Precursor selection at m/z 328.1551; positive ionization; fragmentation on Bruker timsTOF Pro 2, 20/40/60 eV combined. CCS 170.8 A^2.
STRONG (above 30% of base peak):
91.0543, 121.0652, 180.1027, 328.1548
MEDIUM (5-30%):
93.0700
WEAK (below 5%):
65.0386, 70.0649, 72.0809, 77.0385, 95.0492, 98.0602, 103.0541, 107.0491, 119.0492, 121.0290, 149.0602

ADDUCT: [M+H]+
FORMULA: C19H21NO4
GROUPS: amide, methoxy, benzene ring
SMILES: COc1ccccc1CC(=O)N(C)CC1COc2ccccc2O1
